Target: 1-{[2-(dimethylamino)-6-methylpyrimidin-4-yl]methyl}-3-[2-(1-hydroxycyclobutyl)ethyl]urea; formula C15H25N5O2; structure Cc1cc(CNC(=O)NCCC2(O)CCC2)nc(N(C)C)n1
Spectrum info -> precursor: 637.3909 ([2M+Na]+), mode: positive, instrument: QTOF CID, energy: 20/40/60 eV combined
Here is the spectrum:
dominant (30-100%) at m/z 330.1909 [C15H25N5NaO2+].
intermediate (5-30%) at m/z 189.1116 [C8H14N4Na+].
minor (0-5%) at m/z 138.0895 [C6H13NNaO+] / 215.0910 [C9H12N4NaO+].
CCS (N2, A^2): 250.2
